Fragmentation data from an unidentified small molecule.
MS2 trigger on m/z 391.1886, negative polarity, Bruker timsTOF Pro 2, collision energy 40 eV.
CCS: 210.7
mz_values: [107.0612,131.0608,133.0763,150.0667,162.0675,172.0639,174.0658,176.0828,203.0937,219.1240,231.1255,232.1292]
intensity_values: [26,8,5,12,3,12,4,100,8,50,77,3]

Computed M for [M-H]-: 391.1886 + 1.0073 = 392.1959
Accurate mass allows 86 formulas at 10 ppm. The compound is C21H24N6O2 (-0.5 ppm, 13 rings plus double bonds).
Fragment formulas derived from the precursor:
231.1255 C12H15N4O-, loss of C9H8N2O
219.1240 C11H15N4O-, loss of C10H8N2O
176.0828 C9H10N3O-, loss of C12H13N3O
150.0667 C7H8N3O-, loss of C14H15N3O
107.0612 C6H7N2-, loss of C15H16N4O2
What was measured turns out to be Cc1ccccc1-c1noc(CN2CCN(C(=O)c3cc(C4CC4)[nH]n3)CC2)n1, i.e. C21H24N6O2.
